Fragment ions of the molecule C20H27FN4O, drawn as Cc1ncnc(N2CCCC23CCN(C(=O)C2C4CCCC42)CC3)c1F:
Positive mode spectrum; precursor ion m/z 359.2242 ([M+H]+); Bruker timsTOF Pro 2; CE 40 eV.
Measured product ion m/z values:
#mass  intensity  annotation
109.065  1.000  C7H9O+
222.140  0.482  C12H17FN3+
81.070  0.412  C6H9+
251.167  0.287  C13H20FN4+
79.054  0.183  C6H7+
140.062  0.125  C6H7FN3+
128.062  0.090  C5H7FN3+
95.086  0.085  C7H11+
124.112  0.077  C8H14N+
234.140  0.056  C13H17FN3+
359.224  0.041  C20H28FN4O+
107.086  0.032  C8H11+
Collision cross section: 190.0
